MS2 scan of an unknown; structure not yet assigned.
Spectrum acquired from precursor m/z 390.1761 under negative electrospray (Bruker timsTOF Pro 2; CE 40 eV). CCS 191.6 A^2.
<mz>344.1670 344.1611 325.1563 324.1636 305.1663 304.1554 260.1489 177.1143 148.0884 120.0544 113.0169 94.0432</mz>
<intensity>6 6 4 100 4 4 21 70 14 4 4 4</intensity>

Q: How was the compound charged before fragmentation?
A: [M+HCOO]-
Q: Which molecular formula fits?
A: C15H22F3N5O
Q: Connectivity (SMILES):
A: N(C)(CC(F)(F)F)C(C)C(=O)N1CCC(Nc2cccnn2)CC1
